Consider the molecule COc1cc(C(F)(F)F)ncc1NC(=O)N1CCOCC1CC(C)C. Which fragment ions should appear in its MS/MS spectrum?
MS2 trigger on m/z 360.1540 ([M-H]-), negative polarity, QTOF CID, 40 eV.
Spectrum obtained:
ion 176.020: 100.0
ion 203.008: 76.1
ion 229.060: 37.2
ion 189.029: 20.4
ion 187.013: 11.0
ion 272.115: 10.1
ion 191.044: 8.8
ion 175.025: 7.0
ion 188.033: 5.7
ion 360.156: 5.3
ion 217.022: 5.0
ion 216.050: 4.0
CCS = 183.0
